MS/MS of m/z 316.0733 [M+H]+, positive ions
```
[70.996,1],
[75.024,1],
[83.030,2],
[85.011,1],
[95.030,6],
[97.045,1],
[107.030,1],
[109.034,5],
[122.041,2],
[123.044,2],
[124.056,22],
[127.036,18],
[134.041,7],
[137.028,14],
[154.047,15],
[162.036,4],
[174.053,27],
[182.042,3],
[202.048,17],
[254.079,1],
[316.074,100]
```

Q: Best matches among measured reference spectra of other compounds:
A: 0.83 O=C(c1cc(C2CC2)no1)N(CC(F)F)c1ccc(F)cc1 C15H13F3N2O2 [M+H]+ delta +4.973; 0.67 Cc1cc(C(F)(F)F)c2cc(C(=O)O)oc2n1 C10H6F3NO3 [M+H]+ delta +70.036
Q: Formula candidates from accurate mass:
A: C13H12F3N3OS (+2.2 ppm), C10H14ClN7OS (-2.8 ppm), C13H15FNO5P (-3.7 ppm); 64 CHNOPSFCl formulas within 10 ppm
Q: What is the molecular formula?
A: C13H12F3N3OS
Q: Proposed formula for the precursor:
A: C13H13F3N3OS+
Q: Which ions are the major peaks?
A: 202.048 C9H7F3NO+, 174.053 C8H7F3N+, 154.047 C8H6F2N+, 137.028 C7H4FNO+, 124.056 C7H7FN+
Q: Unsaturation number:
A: 8
Q: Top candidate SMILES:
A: CCc1nnsc1C(=O)N(CC(F)F)c1ccc(F)cc1
Q: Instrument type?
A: Bruker timsTOF Pro 2
Q: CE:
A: stepped 20/40/60 eV
Q: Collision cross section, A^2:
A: 165.0
